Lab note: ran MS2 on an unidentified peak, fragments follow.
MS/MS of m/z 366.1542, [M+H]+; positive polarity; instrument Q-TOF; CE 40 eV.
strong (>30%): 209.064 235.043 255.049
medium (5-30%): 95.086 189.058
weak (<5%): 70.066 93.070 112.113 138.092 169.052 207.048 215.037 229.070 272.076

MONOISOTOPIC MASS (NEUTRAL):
365.1463
Give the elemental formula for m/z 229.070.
C9H8F3N4+
For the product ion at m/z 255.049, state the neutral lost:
C7H13N
What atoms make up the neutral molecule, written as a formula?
C17H18F3N5O
Putative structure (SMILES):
n1c(NC(=O)N2CCCC2C2CC2)ccn1-c1ncccc1C(F)(F)F
